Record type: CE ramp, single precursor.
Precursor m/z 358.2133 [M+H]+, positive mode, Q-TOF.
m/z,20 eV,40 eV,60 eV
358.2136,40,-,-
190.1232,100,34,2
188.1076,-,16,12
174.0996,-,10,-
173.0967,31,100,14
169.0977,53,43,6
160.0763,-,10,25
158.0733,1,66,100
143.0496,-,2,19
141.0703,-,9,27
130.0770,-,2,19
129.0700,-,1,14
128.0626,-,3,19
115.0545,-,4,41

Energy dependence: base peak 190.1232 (C12H16NO+) at low CE -> 158.0733 (C9H8N3+) at high CE.
FRAGMENTS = 190.1232 C12H16NO+; 188.1076 C12H14NO+; 173.0967 C12H13O+; 169.0977 C8H13N2O2+; 160.0763 C10H10NO+; 158.0733 C9H8N3+; 143.0496 C10H7O+; 141.0703 C11H9+
FORMULA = C20H27N3O3
SMILES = COc1ccc2c(c1)C1(CC1)CN(C(=O)NCC1CCN(C)C(=O)C1)C2
